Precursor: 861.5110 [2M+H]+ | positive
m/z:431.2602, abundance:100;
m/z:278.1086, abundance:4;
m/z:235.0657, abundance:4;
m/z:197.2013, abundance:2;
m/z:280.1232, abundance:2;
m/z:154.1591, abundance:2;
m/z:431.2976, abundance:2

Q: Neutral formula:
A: C22H34N6OS
Q: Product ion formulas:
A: 431.2602 C22H35N6OS+, 278.1086 C12H16N5OS+, 235.0657 C10H11N4OS+
Q: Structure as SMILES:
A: CSc1nc2nc(C)c(CC(=O)NCCN3CCC4(CCCCC4)CC3)c(C)n2n1
Q: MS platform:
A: Bruker timsTOF Pro 2
Q: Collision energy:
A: 60 eV
Q: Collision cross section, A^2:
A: 287.5
